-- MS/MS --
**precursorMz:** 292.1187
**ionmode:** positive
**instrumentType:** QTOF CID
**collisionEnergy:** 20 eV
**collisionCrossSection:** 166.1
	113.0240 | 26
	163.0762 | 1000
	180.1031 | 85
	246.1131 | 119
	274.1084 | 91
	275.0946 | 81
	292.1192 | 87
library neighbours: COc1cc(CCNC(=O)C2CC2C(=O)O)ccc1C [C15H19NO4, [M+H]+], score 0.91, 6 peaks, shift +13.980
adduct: [M+H]+
formula: C15H17NO5
fragments: 274.1084 C15H16NO4+; 246.1131 C14H16NO3+; 163.0762 C10H11O2+
neutral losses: H2O (water) to 274.1084; CH2O2 (formic acid (or H2O + CO)) to 246.1131
name: 2-{[2-(2,3-dihydro-1,4-benzodioxin-6-yl)ethyl]carbamoyl}cyclopropane-1-carboxylic acid
smiles: O=C(O)C1CC1C(=O)NCCc1ccc2c(c1)OCCO2
